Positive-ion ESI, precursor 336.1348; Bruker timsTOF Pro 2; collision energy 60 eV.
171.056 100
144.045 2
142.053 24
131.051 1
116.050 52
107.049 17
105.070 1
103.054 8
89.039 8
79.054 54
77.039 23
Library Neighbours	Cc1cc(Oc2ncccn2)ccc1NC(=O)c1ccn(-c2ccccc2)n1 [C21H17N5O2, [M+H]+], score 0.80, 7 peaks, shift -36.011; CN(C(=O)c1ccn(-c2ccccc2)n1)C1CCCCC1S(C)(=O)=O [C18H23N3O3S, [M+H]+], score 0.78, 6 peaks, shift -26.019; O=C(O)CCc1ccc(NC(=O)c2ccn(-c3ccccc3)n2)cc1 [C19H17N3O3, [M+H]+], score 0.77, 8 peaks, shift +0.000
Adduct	[M+H]+
Formula	C19H17N3O3
Fragments	171.056 C10H7N2O+, 116.050 C8H6N+, 79.054 C6H7+
Smiles	c1cccc(C(CC(=O)O)NC(=O)c2ccn(-c3ccccc3)n2)c1
Name	3-phenyl-3-[(1-phenyl-1H-pyrazol-3-yl)formamido]propanoic acid
